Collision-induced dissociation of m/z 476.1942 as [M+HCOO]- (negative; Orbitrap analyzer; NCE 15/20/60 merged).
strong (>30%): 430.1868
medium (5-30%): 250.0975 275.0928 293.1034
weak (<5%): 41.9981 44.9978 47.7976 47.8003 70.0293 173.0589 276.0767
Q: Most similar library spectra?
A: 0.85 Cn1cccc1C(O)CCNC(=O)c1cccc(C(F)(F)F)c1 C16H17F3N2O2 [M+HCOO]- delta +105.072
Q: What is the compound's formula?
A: C24H25N5O3
Q: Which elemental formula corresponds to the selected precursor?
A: C25H26N5O5-
Q: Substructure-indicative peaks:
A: 41.9981 = cyanate
Q: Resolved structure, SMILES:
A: C=CC(=O)N1CCCC(n2nc(-c3ccc(Oc4ccccc4)cc3)c(C(N)=O)c2N)C1
Q: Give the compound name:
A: Btk inhibitor 2
